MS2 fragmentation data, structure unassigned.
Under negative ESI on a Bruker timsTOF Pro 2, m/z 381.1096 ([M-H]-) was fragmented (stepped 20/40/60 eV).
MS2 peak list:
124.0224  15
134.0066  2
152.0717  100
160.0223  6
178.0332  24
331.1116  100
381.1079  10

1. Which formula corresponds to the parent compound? C18H20F2N2O3S
2. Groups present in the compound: amide, imide, thioether, benzene ring
3. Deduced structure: O=C(CCN1C(=O)C2CCCCC2C1=O)Nc1ccccc1SC(F)F
